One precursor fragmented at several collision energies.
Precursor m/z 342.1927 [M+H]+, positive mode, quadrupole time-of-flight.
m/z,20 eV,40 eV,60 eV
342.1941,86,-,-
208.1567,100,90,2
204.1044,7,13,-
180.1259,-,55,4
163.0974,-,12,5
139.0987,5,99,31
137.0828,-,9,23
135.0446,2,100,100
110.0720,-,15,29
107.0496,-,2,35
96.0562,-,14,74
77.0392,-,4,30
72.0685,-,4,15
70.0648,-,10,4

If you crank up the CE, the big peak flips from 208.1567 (C10H18N5+) to 135.0446 (C8H7O2+).
{"formula": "C18H23N5O2", "smiles": "c1cc(N)nc(CN(C)C2CCN(C(=O)c3ccc(C)cc3O)C2)n1"}
